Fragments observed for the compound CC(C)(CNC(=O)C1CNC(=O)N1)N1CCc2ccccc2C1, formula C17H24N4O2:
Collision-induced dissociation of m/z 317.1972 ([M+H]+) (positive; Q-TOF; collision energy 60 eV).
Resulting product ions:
(85.0397, 100%) [C3H5N2O+]
(134.0966, 54%) [C9H12N+]
(105.0698, 44%) [C8H9+]
(72.0807, 33%) [C4H10N+]
(117.0702, 31%) [C9H9+]
(119.0727, 21%) [C8H9N+]
(155.0810, 20%) [C7H11N2O2+]
(115.0543, 16%) [C9H7+]
(91.0542, 12%) [C7H7+]
(101.0346, 11%) [C3H5N2O2+]
(100.0261, 7%) [C3H4N2O2+]
(99.0195, 5%) [C3H3N2O2+]
(94.0653, 4%) [C6H8N+]
(127.0877, 4%) [C6H11N2O+]
(84.0811, 4%) [C5H10N+]
(82.0658, 3%) [C5H8N+]
(113.0362, 3%) [C4H5N2O2+]
(77.0388, 3%) [C6H5+]
(107.0856, 3%) [C8H11+]
